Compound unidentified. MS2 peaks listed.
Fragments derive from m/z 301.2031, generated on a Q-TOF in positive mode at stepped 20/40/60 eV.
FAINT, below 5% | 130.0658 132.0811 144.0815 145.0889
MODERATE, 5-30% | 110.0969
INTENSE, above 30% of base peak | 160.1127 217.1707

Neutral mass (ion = [M+H]+): 301.2031 - 1.0073 = 300.1958 Da.
The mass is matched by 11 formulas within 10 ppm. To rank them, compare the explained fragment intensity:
C17H24N4O +2.7 ppm, 100%
C10H21FN10 +7.8 ppm, 97%
C14H25FN4O2 -1.1 ppm, 6%
C15H29N2O2P -2.8 ppm, 3%
In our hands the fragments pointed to C17H24N4O: +2.7 ppm, RDBE 8.
Assign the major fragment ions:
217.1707 C14H21N2+, loss of C3H4N2O
160.1127 C11H14N+, loss of C6H11N3O
145.0889 C10H11N+, loss of C7H14N3O
144.0815 C10H10N+, loss of C7H15N3O
110.0969 C7H12N+, loss of C10H13N3O
Substructures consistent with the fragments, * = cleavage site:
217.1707 *C(C)N1CCC(Nc2ccccc2C)CC1
110.0969 *C1CCN(C(*)C)CC1
This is 1-[1-(5-methyl-1,3,4-oxadiazol-2-yl)ethyl]-N-(2-methylphenyl)piperidin-4-amine (C17H24N4O): Cc1nnc(C(C)N2CCC(Nc3ccccc3C)CC2)o1
